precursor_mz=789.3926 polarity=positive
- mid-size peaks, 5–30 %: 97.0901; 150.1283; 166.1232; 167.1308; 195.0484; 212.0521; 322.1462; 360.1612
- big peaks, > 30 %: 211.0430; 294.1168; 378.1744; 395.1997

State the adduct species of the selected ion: [2M+H]+. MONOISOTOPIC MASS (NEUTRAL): 394.1926. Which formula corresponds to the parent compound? C20H30N2O4S. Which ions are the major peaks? 395.1997 C20H31N2O4S+, 378.1744 C20H28NO4S+, 322.1462 C17H24NO3S+, 294.1168 C15H20NO3S+, 211.0430 C10H11O3S+, 195.0484 C10H11O2S+, 166.1232 C10H16NO+, 150.1283 C10H16N+. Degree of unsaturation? 7. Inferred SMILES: CC1(C)Cc2cc(S(=O)(=O)N3CCCCC3C3CC(N)CCO3)ccc2O1. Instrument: Bruker timsTOF Pro 2. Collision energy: 60 eV. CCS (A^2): 285.5.
